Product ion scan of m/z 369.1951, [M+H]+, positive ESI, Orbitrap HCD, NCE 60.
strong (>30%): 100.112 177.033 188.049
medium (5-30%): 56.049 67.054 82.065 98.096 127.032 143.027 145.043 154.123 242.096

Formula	C17H28N4O3S
Smiles	CCn1cnc(S(=O)(=O)N2CCC(C(=O)N3CCC(C)CC3)CC2)c1
